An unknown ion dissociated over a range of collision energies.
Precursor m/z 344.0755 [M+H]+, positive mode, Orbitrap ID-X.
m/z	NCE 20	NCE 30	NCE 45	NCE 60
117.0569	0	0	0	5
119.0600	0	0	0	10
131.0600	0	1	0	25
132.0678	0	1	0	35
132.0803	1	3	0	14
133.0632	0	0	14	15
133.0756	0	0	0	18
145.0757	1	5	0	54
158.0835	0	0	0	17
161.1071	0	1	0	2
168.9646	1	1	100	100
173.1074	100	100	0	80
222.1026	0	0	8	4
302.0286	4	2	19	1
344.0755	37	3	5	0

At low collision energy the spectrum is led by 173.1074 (C11H13N2+); at high energy, 168.9646 (C7H6Br+) takes over.
{"formula": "C17H18BrN3", "smiles": "CCCn1c(CNc2ccc(Br)cc2)nc2ccccc21"}
